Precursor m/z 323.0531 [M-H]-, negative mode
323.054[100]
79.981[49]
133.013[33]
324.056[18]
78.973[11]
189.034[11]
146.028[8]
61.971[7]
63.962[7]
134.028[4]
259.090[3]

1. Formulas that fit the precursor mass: C14H16N2O3S2 (+0.4 ppm), C8H17N6O2PS2 (+3.6 ppm), C8H19Cl2FN4O2S (+4.3 ppm), C11H21Cl2F2O2P (-6.3 ppm); 96 CHNOPSFCl formulas within 10 ppm
2. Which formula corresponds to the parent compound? C14H16N2O3S2
3. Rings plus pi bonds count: 8
4. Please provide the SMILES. NS(=O)(=O)CC1CCN(C(=O)c2cc3ccccc3s2)C1
5. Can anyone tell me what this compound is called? [1-(1-benzothiophene-2-carbonyl)pyrrolidin-3-yl]methanesulfonamide
6. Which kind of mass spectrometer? Bruker timsTOF Pro 2
7. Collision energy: 20/40/60 eV combined
8. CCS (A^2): 177.9
